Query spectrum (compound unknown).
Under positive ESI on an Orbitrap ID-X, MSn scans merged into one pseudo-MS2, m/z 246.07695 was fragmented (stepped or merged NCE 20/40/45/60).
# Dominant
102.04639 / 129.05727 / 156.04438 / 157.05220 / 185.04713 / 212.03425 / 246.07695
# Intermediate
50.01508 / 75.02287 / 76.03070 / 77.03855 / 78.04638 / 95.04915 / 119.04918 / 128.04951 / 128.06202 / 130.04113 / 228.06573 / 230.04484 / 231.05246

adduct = [M+H]+
neutral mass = 245.0688
precursor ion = C13H12NO4+
fragments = 230.04484 C12H8NO4+; 212.03425 C12H6NO3+; 185.04713 C11H7NO2+; 157.05220 C10H7NO+; 156.04438 C10H6NO+
diagnostic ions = 77.03855 = phenyl
formula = C13H11NO4
rdbe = 9
groups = carboxylic acid; methoxy; benzene ring; pyridine
smiles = c1cc(C(=O)O)c(=O)[nH]c1-c1ccccc1OC
